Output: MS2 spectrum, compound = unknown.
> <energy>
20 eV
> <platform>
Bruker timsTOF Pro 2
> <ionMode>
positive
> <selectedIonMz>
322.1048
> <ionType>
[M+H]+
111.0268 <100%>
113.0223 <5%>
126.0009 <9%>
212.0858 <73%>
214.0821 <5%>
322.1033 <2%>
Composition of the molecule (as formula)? C15H19N3OS2
Structure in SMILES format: Cc1nscc1C(=O)N1CCN(C(C)c2ccsc2)CC1
